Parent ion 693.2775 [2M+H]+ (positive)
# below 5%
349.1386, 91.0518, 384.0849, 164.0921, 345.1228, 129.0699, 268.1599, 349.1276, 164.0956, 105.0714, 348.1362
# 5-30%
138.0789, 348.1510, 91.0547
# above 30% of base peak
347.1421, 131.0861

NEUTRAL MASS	346.1351
FORMULA	C18H22N2O3S
PRECURSOR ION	C36H45N4O6S2+
DIAGNOSTIC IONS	91.0547 = benzyl/tropylium
RDBE	9
SMILES	O=S(C)(=O)Nc1ccc(NC2CC(c3ccccc3)C2)cc1OC
INSTRUMENT	Bruker timsTOF Pro 2
COLLISION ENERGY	20/40/60 eV combined
CCS	258.7
